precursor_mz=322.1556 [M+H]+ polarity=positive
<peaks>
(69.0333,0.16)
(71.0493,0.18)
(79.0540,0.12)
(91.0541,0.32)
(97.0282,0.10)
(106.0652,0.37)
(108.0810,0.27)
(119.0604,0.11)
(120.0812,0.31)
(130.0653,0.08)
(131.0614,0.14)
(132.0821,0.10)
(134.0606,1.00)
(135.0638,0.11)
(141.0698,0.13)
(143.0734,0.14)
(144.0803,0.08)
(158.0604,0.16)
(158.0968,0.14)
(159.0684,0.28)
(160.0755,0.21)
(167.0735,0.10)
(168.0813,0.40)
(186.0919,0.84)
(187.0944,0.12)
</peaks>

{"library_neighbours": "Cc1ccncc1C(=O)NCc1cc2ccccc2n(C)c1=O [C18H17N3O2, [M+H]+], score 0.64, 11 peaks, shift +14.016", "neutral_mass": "321.1477", "formula": "C19H19N3O2", "fragments": "186.0919 C12H12NO+; 168.0813 C12H10N+; 134.0606 C8H8NO+; 106.0652 C7H8N+; 91.0541 C7H7+", "diagnostic_ions": "91.0541 = benzyl/tropylium", "smiles": "O=C(Nc1cccc(Cn2cnc3ccccc32)c1)C1CCOC1", "name": "N-{3-[(1H-1,3-benzodiazol-1-yl)methyl]phenyl}oxolane-3-carboxamide", "instrument": "Bruker timsTOF Pro 2", "collision_energy": "40 eV", "ccs": "181.0"}
